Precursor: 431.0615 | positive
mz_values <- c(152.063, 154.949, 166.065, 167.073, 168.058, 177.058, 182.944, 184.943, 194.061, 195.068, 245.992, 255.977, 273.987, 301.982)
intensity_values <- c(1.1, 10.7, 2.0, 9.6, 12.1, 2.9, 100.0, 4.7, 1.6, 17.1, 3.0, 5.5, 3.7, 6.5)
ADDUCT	[M+H]+
FORMULA	C20H19BrN2O4
FRAGMENTS	195.068 C13H9NO+; 182.944 C7H4BrO+; 168.058 C12H8O+
SMILES	O=C(Nc1cccc(C(=O)N2CCC(C(=O)O)CC2)c1)c1cccc(Br)c1
INSTRUMENT	Bruker timsTOF Pro 2
COLLISION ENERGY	60 eV
CCS	202.4
